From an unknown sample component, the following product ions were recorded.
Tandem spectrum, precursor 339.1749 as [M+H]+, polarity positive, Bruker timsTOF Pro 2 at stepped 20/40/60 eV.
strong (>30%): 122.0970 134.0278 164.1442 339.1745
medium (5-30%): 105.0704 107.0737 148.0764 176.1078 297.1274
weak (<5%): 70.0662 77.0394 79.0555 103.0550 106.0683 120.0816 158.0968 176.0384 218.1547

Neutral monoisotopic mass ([M+H]+): 339.1749 - 1.0073 = 338.1676 Da
41 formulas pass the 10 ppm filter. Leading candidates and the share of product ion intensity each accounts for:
C17H24ClFN4 +0.8 ppm, 99%
C15H20F2N6O +2.8 ppm, 99%
C17H26N2O3S +3.6 ppm, 100%
C15H23FN6S -3.8 ppm, 97%
C10H23FN8O2S +8.1 ppm, 99%
m/z 106.0683 is explained by C17H26N2O3S as C4H12NS+; no subformula of C17H24ClFN4 matches it.
On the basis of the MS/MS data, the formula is C17H26N2O3S (+3.6 ppm; 6 rings and double bonds).
Which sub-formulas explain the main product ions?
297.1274 C14H21N2O3S+, loss of propene (C3H6)
176.1078 C11H14NO+, loss of C6H13NO2S
164.1442 C11H18N+, loss of C6H9NO3S
148.0764 C9H10NO+, loss of C8H17NO2S
134.0278 C4H8NO2S+, loss of C13H19NO
122.0970 C8H12N+, loss of C9H15NO3S
105.0704 C8H9+, loss of C9H18N2O3S
Suggested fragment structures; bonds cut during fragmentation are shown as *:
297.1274 *N(C(=O)CCN1CCCS1(=O)=O)c1cc(C)ccc1C
164.1442 *N(c1cc(C)ccc1C)C(C)C
148.0764 *C(=O)N(*)c1cc(C)ccc1C
134.0278 *CN1CCCS1(=O)=O
Matched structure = N-(2,5-dimethylphenyl)-3-(1,1-dioxo-1lambda6,2-thiazolidin-2-yl)-N-(propan-2-yl)propanamide, C17H26N2O3S, Cc1ccc(C)c(N(C(=O)CCN2CCCS2(=O)=O)C(C)C)c1
